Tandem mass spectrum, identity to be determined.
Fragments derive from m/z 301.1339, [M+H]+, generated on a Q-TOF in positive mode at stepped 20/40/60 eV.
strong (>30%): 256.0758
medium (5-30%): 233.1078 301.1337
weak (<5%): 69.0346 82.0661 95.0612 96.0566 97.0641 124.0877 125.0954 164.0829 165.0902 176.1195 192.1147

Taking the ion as [M+H]+, the neutral mass is 301.1339 - 1.0073 = 300.1266 Da.
formula_candidates=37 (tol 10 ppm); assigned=C12H20N4O3S; error=+3.4 ppm; rdbe=5
Fragment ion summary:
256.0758 C10H14N3O3S+, loss of dimethylamine or ethylamine (C2H7N)
233.1078 C8H17N4O2S+, loss of C4H4O
176.1195 C10H14N3+, loss of C2H7NO3S
164.0829 C8H10N3O+, loss of C4H11NO2S
124.0877 C6H10N3+, loss of C6H11NO3S
82.0661 C5H8N+, loss of C7H13N3O3S
Spectrum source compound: CN(C)S(=O)(=O)N1CCCC(c2noc(C3CC3)n2)C1, C12H20N4O3S.
